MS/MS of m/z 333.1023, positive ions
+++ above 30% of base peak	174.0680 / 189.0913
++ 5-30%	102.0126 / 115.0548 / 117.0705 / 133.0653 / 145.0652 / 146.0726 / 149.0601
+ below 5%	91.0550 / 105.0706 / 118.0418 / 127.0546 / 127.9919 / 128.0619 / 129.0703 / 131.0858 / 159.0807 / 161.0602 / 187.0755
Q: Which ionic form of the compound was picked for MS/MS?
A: [M+H]+
Q: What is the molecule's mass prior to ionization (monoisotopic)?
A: 332.0943
Q: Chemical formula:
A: C15H16N4O3S
Q: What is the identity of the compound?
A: 1-[cyclopropyl(2,3-dihydro-1,4-benzodioxin-6-yl)methyl]-3-(1,2,3-thiadiazol-5-yl)urea
Q: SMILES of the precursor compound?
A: O=C(Nc1cnns1)NC(c1ccc2c(c1)OCCO2)C1CC1
Q: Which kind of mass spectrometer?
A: Bruker timsTOF Pro 2
Q: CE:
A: 40 eV
Q: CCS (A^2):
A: 178.4
